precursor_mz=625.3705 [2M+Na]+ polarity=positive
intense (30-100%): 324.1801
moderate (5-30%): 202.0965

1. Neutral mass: 301.1903
2. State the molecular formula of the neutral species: C16H23N5O
3. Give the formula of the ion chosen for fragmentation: C32H46N10NaO2+
4. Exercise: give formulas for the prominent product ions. 324.1801 C16H23N5NaO+
5. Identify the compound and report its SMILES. CC(C)Cn1ccnc1CNC(=O)N(C)Cc1ccncc1
6. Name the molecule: 1-methyl-3-{[1-(2-methylpropyl)-1H-imidazol-2-yl]methyl}-1-[(pyridin-4-yl)methyl]urea
7. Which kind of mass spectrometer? Bruker timsTOF Pro 2
8. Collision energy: 40 eV
9. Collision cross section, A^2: 248.6
